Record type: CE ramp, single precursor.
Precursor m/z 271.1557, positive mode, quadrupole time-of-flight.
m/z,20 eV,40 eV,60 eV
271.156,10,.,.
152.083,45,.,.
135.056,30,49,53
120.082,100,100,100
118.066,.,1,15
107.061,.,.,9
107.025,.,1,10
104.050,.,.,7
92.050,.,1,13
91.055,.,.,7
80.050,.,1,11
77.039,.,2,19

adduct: [M+H]+
fragments: 152.083 C7H10N3O+; 135.056 C7H7N2O+; 120.082 C8H10N+; 118.066 C8H8N+; 92.050 C6H6N+; 80.050 C5H6N+; 77.039 C6H5+
formula: C15H18N4O
smiles: C(=O)(NCCc1ccncc1C)c1cn2c(n1)CCC2
